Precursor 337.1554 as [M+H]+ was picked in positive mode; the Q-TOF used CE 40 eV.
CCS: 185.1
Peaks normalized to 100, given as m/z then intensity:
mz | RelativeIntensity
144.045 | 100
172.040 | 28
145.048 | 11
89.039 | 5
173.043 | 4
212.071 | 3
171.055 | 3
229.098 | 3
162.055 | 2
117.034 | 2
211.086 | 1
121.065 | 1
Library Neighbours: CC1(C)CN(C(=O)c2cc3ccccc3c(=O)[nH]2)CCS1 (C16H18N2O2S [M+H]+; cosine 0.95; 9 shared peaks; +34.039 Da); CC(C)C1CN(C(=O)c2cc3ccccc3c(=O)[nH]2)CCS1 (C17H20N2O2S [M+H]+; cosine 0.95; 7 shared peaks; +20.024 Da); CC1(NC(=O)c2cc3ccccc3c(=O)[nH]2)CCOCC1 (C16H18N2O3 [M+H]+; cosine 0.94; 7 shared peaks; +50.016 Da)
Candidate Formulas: C20H20N2O3 (+2.2 ppm), C18H25O4P (-2.7 ppm), C20H20F4 (-5.9 ppm); 53 CHNOPSFCl formulas within 10 ppm
Formula: C20H20N2O3
Fragments: 212.071 C13H10NO2+, 172.040 C10H6NO2+, 171.055 C10H7N2O+, 144.045 C9H6NO+, 89.039 C7H5+
Smiles: Cc1cccc(OC(C)CNC(=O)c2cc3ccccc3c(=O)[nH]2)c1
Name: N-[2-(3-methylphenoxy)propyl]-1-oxo-1,2-dihydroisoquinoline-3-carboxamide
